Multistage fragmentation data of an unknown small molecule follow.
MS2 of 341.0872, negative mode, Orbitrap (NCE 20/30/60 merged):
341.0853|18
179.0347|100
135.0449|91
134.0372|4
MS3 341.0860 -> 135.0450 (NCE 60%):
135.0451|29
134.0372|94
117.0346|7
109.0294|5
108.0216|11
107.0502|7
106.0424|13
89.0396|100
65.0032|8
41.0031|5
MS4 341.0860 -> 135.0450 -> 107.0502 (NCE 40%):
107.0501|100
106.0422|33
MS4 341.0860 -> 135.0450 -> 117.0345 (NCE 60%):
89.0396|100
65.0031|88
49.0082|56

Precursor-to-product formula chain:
C15H17O9- -(C7H10O7)-> C8H7O2- -(CO)-> C7H7O-
C15H17O9- -(C7H10O7)-> C8H7O2- -(H2O)-> C8H5O-
{"adduct": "[M-H]-", "formula": "C15H18O9", "class": "Organic oxygen compounds > Organooxygen compounds > Carbohydrates and carbohydrate conjugates", "name": "Caffeic acid 3-glucoside", "smiles": "O=C(O)C=Cc1ccc(O)c(OC2OC(CO)C(O)C(O)C2O)c1"}
